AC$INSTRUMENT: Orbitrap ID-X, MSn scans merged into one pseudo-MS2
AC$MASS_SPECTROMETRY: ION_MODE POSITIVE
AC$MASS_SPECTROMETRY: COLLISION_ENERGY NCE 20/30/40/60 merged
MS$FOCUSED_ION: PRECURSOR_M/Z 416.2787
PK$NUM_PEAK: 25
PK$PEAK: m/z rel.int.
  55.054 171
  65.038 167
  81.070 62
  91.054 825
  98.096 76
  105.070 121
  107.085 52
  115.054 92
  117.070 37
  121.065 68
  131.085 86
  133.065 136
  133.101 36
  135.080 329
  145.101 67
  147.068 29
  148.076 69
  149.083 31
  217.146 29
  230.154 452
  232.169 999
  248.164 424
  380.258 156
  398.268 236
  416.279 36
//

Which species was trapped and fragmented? [M+H]+. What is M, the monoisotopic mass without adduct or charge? 415.2723. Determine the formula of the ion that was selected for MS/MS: C25H38NO4+. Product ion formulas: 248.164 C15H22NO2+; 232.169 C15H22NO+; 230.154 C15H20NO+; 135.080 C9H11O+; 91.054 C7H7+. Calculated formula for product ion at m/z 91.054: C7H7+. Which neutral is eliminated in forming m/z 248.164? C10H16O2. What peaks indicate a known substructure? 91.054 = benzyl/tropylium. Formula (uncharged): C25H37NO4. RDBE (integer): 8. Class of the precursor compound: Benzyl alcohols. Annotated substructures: phenol; alcohol; secondary amine; benzene ring. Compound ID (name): salmeterol. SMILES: OCc1cc(C(O)CNCCCCCCOCCCCc2ccccc2)ccc1O.
